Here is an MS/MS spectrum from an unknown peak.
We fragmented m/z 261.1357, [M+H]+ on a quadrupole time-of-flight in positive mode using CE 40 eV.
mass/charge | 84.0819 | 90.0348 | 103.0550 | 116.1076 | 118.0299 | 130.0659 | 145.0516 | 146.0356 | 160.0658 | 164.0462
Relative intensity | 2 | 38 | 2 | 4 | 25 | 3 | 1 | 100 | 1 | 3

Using [M+H]+, the arithmetic 261.1357 - 1.0073 gives 260.1284 Da for M.
Searched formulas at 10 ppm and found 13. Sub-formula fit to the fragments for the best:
C10H17FN4O3 -0.2 ppm, 100%
C13H16N4O2 +4.2 ppm, 99%
C8H17ClN8 +7.5 ppm, 75%
Fragment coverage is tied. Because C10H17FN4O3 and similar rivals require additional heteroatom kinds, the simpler C13H16N4O2 is chosen (+4.2 ppm; RDBE 8).
Sub-formulas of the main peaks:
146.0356 C7H4N3O+, loss of C6H13NO
116.1076 C6H14NO+, loss of C7H3N3O
90.0348 C6H4N+, loss of C7H13N3O2
Putative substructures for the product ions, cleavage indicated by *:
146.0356 *C(=O)c1cccc2nn[nH]c12
116.1076 *N(CCOC)C1CC1
Note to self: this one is COCCN(C(=O)c1cccc2nn[nH]c12)C1CC1, C13H16N4O2.
